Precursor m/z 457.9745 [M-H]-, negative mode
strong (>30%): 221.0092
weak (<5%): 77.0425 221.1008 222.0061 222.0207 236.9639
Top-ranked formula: C18H14BrN5OS2
What's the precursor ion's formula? C18H13BrN5OS2-
What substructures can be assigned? thioether; benzene ring; aryl bromide
SMILES: Brc1ccc(-c2nnc(CSc3nnc(NCc4ccccc4)s3)o2)cc1
Which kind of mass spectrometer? Bruker timsTOF Pro 2
Which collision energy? 40 eV
CCS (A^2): 192.7
